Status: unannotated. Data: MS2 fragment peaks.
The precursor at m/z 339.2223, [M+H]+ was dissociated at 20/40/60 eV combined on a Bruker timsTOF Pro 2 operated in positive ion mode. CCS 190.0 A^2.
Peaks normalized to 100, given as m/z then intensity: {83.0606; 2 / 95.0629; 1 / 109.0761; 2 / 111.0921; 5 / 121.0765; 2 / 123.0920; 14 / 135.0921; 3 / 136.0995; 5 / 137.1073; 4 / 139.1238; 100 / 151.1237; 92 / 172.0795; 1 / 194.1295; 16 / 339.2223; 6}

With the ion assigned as [M+H]+, the free molecule has mass 339.2223 - 1.0073 = 338.2150.
Within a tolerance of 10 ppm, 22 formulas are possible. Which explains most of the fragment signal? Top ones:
C17H30N4OS +2.9 ppm, 100%
C19H31ClN2O +7.5 ppm, 99%
C18H31N2O2P +8.0 ppm, 100%
C14H26N8O2 -8.4 ppm, 99%
C17H27FN4O2 +9.5 ppm, 100%
Candidates C17H30N4OS and C18H31N2O2P share identical fragment coverage; final call C17H30N4OS (+2.9 ppm, RDBE 5).
MS2 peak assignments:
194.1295 C10H16N3O+, loss of C7H15NS
151.1237 C9H15N2+, loss of C8H16N2OS
139.1238 C8H15N2+, loss of C9H16N2OS
123.0920 C7H11N2+, loss of C10H20N2OS
111.0921 C6H11N2+, loss of C11H20N2OS
For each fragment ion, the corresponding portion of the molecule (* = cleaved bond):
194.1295 *C(=O)NCc1c(CC)nn(C)c1CC
151.1237 *Cc1c(CC)nn(C)c1CC
139.1238 *c1c(CC)nn(C)c1CC
Best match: CCSC1CCC(NC(=O)NCc2c(CC)nn(C)c2CC)C1 [C17H30N4OS]
